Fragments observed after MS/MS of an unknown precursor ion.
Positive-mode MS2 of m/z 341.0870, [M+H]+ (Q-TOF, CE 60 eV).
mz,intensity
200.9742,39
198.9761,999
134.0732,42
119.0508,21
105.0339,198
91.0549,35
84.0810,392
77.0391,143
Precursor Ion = C15H22BrN2O2+
Formula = C15H21BrN2O2
Smiles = COc1ccc(CCC(=O)N2CCCC2CN)cc1Br
